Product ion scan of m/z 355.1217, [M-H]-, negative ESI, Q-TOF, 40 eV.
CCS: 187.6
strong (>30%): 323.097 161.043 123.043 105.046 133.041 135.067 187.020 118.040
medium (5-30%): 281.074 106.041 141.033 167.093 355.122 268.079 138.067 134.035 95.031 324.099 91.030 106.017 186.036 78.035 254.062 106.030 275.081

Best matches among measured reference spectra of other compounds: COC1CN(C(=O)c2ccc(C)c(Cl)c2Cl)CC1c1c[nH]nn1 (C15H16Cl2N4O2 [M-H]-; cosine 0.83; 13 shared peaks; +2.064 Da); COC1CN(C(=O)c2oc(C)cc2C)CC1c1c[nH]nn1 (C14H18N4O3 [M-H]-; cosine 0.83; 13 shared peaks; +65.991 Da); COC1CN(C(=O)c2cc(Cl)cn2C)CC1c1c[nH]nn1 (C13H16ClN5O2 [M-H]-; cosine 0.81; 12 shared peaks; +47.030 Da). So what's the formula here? C18H17FN4O3. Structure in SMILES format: COC1CN(C(=O)c2ccc(-c3ccccc3F)o2)CC1c1c[nH]nn1.
